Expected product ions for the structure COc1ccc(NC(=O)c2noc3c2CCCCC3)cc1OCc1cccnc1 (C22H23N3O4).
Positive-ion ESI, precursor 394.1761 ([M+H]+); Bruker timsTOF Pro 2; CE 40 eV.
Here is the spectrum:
{"peak_list": [[93.0581, 100, "C6H7N+"], [287.1037, 79, "C15H15N2O4+"], [257.0945, 70], [242.0694, 45], [302.1274, 40], [259.1088, 33, "C14H15N2O3+"], [92.0504, 28, "C6H6N+"], [138.0557, 26, "C7H8NO2+"], [164.0718, 26, "C9H10NO2+"], [229.1084, 15], [258.1026, 14], [231.1138, 13, "C13H15N2O2+"], [191.0458, 12], [394.1768, 12, "C22H24N3O4+"], [269.0929, 11, "C15H13N2O3+"], [301.1188, 10, "C16H17N2O4+"], [245.1288, 10, "C14H17N2O2+"], [213.0696, 10], [136.0765, 10, "C8H10NO+"], [245.0929, 8, "C13H13N2O3+"]]}
CCS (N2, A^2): 195.4
